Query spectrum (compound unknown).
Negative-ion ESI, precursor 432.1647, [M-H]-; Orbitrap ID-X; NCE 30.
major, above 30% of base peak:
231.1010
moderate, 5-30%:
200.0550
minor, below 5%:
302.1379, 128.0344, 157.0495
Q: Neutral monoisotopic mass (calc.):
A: 433.1737
Q: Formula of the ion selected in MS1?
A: C22H26NO8-
Q: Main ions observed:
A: 302.1379 C17H20NO4-; 231.1010 C14H15O3-; 200.0550 C8H10NO5-
Q: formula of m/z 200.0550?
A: C8H10NO5-
Q: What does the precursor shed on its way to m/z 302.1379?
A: C5H6O4
Q: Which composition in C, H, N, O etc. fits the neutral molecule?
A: C22H27NO8
Q: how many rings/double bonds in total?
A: 10
Q: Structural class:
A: Organic acids and derivatives > Carboxylic acids and derivatives
Q: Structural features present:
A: carboxylic acid; amide; benzene ring
Q: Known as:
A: EiM07-16994
Q: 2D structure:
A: CCCCc1cc(=O)oc2c(C)c(OC(C)C(=O)NC(CCC(=O)O)C(=O)O)ccc12
